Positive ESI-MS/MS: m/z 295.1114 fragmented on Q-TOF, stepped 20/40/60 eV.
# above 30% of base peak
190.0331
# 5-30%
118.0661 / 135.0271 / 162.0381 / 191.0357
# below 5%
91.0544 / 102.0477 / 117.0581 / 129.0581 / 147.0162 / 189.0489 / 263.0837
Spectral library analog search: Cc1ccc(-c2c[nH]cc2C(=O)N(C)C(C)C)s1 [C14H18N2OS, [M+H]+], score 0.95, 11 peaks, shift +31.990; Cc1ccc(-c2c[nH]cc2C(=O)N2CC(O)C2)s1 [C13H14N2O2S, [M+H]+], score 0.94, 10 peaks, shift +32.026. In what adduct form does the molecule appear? [M+H]+. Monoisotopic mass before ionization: 294.1038. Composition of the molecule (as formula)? C14H18N2O3S. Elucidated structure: COCC(CO)NC(=O)c1c[nH]cc1-c1ccc(C)s1.
